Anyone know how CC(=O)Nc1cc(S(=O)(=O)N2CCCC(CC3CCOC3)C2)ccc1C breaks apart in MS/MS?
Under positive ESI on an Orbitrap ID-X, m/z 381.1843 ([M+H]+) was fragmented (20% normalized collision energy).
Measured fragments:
168.1393   50 "C10H18NO+"; 169.1470   100 "C10H19NO+"; 339.1765   23 "C17H27N2O3S+"; 381.1867   73 "C19H29N2O4S+"
